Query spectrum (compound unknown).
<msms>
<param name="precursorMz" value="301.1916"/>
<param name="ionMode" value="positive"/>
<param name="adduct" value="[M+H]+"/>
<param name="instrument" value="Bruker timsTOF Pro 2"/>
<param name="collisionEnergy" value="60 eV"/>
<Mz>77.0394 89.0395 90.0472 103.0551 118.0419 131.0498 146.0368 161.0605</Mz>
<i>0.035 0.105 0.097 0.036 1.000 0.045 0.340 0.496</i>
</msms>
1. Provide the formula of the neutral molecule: C18H24N2O2
2. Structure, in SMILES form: COc1ccc2oc(CNCC3CCN(C4CC4)C3)cc2c1
